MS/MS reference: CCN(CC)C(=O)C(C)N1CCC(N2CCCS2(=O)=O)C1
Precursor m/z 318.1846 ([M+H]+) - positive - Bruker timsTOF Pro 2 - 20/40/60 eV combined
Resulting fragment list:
# m/e | Int.
318.185 | 172
217.101 | 1000
174.059 | 31
125.108 | 103
96.081 | 91
94.066 | 26
82.066 | 34
CCS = 172.0
